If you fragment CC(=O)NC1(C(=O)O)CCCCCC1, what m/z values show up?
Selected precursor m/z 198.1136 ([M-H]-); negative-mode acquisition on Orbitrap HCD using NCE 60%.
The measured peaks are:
41.0029(0.43)[C2HO-] 41.9982(0.65)[CNO-] 58.0294(1.00)[C2H4NO-] 156.1021(0.83)
